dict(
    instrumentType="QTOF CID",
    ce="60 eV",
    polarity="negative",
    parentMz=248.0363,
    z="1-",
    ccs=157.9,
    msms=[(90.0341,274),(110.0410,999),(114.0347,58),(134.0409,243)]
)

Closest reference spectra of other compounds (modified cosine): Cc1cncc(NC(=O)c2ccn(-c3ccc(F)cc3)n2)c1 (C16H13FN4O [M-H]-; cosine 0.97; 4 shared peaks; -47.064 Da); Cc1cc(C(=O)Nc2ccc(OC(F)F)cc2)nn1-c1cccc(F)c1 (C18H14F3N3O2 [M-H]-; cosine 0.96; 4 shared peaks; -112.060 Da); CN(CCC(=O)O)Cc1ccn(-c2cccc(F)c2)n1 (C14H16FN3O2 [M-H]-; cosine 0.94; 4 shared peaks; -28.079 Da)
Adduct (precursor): [M-H]-
Formula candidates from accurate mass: C10H10F3NOS (+0.2 ppm), C12H8FNO4 (-0.6 ppm), C13H4FN5 (-6.0 ppm), C7H11N3O5S (+6.6 ppm), C10H7F4NO2 (+9.2 ppm); 27 CHNOPSFCl formulas within 10 ppm
Which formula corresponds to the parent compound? C12H8FNO4
Give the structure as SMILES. O=C(O)c1coc(C(=O)Nc2cccc(F)c2)c1
